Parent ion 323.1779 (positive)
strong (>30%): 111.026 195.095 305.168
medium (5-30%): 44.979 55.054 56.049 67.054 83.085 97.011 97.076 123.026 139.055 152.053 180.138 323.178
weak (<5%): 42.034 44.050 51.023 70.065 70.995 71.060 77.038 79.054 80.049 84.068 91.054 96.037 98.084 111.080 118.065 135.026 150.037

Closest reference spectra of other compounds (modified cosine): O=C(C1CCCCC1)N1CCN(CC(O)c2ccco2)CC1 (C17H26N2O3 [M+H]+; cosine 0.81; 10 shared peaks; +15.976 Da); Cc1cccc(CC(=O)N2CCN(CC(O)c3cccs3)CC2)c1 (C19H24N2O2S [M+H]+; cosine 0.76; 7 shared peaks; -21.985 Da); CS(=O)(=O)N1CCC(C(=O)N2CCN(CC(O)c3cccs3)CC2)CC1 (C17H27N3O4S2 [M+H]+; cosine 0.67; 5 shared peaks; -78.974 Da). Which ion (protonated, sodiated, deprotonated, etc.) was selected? [M+H]+. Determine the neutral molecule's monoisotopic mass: 322.1715. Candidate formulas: C19H27ClO2 (+2.1 ppm), C10H23FN8OS (+2.1 ppm), C17H26N2O2S (-2.7 ppm); 15 CHNOPSFCl formulas within 5 ppm. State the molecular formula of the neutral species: C17H26N2O2S. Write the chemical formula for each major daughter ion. 305.168 C17H25N2OS+, 195.095 C10H15N2S+, 152.053 C8H10NS+, 111.026 C6H7S+, 97.076 C5H9N2+, 97.011 C5H5S+, 83.085 C6H11+, 55.054 C4H7+. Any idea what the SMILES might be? O=C(CC1CCCC1)N1CCN(CC(O)c2cccs2)CC1. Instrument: Orbitrap ID-X, MSn scans merged into one pseudo-MS2. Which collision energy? stepped or merged NCE 20/30/40/60.
